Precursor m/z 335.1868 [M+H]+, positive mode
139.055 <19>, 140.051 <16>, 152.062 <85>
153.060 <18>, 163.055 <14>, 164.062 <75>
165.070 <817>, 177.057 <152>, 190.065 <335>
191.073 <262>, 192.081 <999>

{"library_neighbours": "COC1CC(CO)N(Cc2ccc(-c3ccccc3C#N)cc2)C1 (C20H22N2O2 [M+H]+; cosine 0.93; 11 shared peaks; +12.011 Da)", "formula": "C20H22N4O", "smiles": "c1cccc(-c2ccc(CN3CCCN(C(N)=O)CC3)cc2)c1C#N", "instrument": "Bruker timsTOF Pro 2", "collision_energy": "60 eV", "ccs": "178.8"}
